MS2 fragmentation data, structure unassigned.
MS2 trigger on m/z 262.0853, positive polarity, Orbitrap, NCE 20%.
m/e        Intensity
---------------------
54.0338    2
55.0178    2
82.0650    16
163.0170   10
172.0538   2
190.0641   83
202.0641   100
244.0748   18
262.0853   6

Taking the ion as [M+H]+, the neutral mass is 262.0853 - 1.0073 = 261.0780 Da.
formula_candidates=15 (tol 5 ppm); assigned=C9H15N3O4S; error=-1.2 ppm; rdbe=4
Fragment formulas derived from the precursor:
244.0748 C9H14N3O3S+, loss of water (H2O)
202.0641 C7H12N3O2S+, loss of acetic acid (C2H4O2)
190.0641 C6H12N3O2S+, loss of C3H4O2
82.0650 C5H8N+, loss of C4H8N2O4S
Fragmentation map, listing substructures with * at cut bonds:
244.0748 *C(=O)CCN(CC)S(=O)(=O)c1cn(C)cn1
202.0641 *CN(CC)S(=O)(=O)c1cn(C)cn1
190.0641 *N(CC)S(=O)(=O)c1cn(C)cn1
It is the C9H15N3O4S compound drawn as O=S(=O)(c1cn(C)cn1)N(CC)CCC(=O)O.
